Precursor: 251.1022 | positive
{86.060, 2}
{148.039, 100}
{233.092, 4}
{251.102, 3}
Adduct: [M+H]+
Formula: C12H14N2O4
Fragments: 233.092 C12H13N2O3+; 148.039 C8H6NO2+
Smiles: NC(=O)c1cccc(C(=O)NCCCC(=O)O)c1
Instrument: Orbitrap ID-X
Collision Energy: 15% (normalized)
